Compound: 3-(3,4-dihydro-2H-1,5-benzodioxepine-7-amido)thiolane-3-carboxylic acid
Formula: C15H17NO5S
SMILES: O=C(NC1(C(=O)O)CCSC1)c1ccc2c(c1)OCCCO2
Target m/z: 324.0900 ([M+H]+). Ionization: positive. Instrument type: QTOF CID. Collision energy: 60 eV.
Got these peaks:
[77.039, 0.233]|[93.071, 0.489]|[103.054, 0.206]|[107.013, 0.414]|[121.029, 0.912]|[137.024, 0.658]|[149.024, 1.000]|[177.055, 0.921]
